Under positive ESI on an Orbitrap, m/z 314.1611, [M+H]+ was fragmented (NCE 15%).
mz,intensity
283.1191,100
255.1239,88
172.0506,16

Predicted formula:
C16H19N5O2
Parent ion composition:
C16H20N5O2+
Neutral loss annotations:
CH5N (methylamine) to 283.1191
Moieties:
amide, benzene ring, piperidine
Best-matching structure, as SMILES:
CNC(=O)C1CCCCN1C(=O)c1cccc(-c2ncn[nH]2)c1
